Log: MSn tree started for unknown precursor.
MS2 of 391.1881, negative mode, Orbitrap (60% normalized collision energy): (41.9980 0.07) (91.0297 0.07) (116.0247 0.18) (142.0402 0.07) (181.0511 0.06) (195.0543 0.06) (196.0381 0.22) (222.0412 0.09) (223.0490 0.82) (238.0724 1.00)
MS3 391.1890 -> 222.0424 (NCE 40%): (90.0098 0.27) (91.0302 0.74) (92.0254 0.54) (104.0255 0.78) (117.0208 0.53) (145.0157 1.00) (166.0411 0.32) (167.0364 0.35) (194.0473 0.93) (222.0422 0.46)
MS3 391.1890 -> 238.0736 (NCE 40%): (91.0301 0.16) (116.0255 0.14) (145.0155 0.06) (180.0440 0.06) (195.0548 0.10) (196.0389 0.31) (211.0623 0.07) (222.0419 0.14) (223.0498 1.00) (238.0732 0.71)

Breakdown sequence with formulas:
C21H23N6O2- -(C10H19NO)-> C11H4N5O-
C21H23N6O2- -(C9H15NO)-> C12H8N5O-
adduct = [M-H]-
formula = C21H24N6O2
smiles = COC1C2CC3CN(C(=O)Nc4c(-c5cnn(C)c5)nc5ccccn45)C1C3C2
